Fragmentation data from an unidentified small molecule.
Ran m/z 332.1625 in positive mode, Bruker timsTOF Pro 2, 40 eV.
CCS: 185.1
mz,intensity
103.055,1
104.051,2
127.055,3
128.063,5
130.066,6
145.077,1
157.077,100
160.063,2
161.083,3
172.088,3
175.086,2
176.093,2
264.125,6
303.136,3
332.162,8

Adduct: [M+H]+
Neutral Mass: 331.1545
Precursor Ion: C18H18N7+
Fragments: 264.125 C15H14N5+, 161.083 C8H9N4+, 157.077 C10H9N2+
Formula: C18H17N7
Rdbe: 14
Groups: aniline nitrogen; benzene ring; pyrazole
Name: 3-cyclopropyl-N-{[4-(1H-pyrazol-1-yl)phenyl]methyl}-[1,2,4]triazolo[4,3-b]pyridazin-6-amine
Smiles: c1cnn(-c2ccc(CNc3ccc4nnc(C5CC5)n4n3)cc2)c1
